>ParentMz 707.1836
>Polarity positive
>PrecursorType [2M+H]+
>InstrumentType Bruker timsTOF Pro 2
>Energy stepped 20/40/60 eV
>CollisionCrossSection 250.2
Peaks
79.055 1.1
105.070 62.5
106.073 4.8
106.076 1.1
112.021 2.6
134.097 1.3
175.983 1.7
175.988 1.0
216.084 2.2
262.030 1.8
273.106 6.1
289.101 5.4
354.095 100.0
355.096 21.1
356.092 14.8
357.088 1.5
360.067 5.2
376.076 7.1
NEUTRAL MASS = 353.0868
FORMULA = C15H19N3O3S2
FRAGMENTS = 273.106 C15H17N2OS+; 105.070 C8H9+
RDBE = 8
GROUPS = sulfonamide; urea; benzene ring; thiophene
SMILES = Cc1ccc(CN(C)C(=O)NCc2ccc(S(N)(=O)=O)s2)cc1
